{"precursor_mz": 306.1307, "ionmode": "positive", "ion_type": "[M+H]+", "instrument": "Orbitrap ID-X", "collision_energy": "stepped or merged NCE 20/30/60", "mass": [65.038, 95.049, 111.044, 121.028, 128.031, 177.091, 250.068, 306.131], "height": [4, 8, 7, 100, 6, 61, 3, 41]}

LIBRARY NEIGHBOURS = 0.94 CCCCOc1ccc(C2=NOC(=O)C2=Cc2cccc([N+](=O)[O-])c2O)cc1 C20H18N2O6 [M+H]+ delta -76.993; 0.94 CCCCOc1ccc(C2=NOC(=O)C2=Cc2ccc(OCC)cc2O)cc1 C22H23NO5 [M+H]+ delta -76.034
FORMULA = C17H17F2NO2
FRAGMENTS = 177.091 C11H13O2+, 121.028 C7H5O2+, 95.049 C6H7O+
CLASS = Benzene and substituted derivatives / Anilides
GROUPS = amide, benzene ring, aryl fluoride
SMILES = CCCCOc1ccc(C(=O)Nc2ccc(F)cc2F)cc1
